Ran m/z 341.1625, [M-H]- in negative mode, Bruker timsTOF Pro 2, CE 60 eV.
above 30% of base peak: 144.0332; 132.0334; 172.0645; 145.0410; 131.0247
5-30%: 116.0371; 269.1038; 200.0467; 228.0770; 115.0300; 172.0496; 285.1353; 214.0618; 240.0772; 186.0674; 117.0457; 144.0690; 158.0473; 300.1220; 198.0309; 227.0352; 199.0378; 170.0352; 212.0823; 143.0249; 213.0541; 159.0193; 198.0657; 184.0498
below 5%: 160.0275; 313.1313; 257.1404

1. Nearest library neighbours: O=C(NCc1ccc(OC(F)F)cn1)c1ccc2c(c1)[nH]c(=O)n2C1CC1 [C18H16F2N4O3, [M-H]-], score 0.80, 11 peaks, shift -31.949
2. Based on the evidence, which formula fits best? C18H22N4O3
3. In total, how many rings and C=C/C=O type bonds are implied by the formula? 10
4. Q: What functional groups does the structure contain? amide, lactam, benzene ring, imidazole
5. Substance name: 1-cyclopropyl-5-(4-ethyl-3-oxo-1,4-diazepane-1-carbonyl)-2,3-dihydro-1H-1,3-benzodiazol-2-one
6. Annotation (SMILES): CCN1CCCN(C(=O)c2ccc3c(c2)[nH]c(=O)n3C2CC2)CC1=O
